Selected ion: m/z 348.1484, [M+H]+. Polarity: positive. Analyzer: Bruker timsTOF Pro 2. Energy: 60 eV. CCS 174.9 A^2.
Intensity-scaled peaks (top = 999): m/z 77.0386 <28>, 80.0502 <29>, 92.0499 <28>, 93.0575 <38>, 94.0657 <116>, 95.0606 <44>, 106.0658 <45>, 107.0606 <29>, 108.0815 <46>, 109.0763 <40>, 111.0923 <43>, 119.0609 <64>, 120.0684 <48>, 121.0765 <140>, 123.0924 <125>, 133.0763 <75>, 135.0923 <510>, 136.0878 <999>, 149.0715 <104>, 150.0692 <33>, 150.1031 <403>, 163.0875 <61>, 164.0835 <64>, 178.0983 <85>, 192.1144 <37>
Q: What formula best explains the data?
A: C18H22ClN3O2
Q: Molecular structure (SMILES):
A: Cc1cc(Cl)ccc1OC(C)C(=O)NC1CCCc2nn(C)cc21
